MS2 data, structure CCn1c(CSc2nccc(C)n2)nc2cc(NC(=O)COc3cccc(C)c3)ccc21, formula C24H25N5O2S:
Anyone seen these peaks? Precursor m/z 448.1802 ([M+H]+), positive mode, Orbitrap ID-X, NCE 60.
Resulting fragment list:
# high, >30%
187.074	159.079	187.110	186.102	214.098	322.155	215.105	160.087
# mid, 5-30%
174.103	175.110	200.082	173.071	121.065	280.119	135.092	188.082	308.150	174.079	188.118	133.076
